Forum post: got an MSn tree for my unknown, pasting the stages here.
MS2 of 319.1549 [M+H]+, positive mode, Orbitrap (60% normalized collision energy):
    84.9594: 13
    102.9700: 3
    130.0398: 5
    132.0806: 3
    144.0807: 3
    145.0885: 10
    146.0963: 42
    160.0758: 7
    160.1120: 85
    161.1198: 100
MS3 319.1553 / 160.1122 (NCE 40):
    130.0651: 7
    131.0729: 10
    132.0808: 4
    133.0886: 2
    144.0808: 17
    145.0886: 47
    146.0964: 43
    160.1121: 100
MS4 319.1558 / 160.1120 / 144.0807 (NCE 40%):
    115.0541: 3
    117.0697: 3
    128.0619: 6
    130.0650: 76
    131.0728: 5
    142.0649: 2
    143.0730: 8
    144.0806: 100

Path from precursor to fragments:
C19H19N4O+, minus C8H5N3O gives C11H14N+, minus CH4 gives C10H10N+
Q: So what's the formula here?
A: C19H18N4O
Q: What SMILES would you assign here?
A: Cc1cc(C)c2c(c1)CCCN2C(=O)c1nnc2ccccc2n1
